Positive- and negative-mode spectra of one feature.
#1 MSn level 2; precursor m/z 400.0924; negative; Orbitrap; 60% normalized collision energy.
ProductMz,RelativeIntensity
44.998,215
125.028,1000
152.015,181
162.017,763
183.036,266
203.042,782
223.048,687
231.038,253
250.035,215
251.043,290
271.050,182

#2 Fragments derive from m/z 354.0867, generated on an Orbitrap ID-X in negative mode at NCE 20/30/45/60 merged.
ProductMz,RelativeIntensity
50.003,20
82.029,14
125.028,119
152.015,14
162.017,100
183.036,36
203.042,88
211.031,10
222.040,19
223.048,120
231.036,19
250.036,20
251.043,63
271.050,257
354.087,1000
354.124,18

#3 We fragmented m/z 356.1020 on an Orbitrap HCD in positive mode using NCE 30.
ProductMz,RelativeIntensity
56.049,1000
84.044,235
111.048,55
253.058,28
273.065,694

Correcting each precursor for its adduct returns 355.0942 from 400.0924 as [M+HCOO]-; 355.0940 from 354.0867 as [M-H]-; 355.0947 from 356.1020 as [M+H]+.
1. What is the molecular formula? C16H13F4N3O2
2. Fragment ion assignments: from the [M-H]- precursor, 271.050 C12H7F4N2O-; 251.043 C12H6F3N2O-; 223.048 C11H6F3N2-; 183.036 C11H4FN2-
3. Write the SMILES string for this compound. NC1(C(=O)Nc2ccc(Oc3ccc(C(F)(F)F)cn3)c(F)c2)CC1
